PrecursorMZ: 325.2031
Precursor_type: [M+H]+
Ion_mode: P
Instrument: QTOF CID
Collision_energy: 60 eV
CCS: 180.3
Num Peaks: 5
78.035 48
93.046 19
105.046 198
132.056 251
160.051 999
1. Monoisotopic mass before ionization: 324.1950
2. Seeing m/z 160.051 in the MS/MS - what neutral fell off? C11H19N
3. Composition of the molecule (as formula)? C19H24N4O
4. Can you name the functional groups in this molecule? amide; pyrazole; pyrimidine
5. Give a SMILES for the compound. C(=O)(c1cnn2ccc(C)nc12)N(CC1CC2C=CC1C2)C(C)C
6. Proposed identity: N-({bicyclo[2.2.1]hept-5-en-2-yl}methyl)-5-methyl-N-(propan-2-yl)pyrazolo[1,5-a]pyrimidine-3-carboxamide
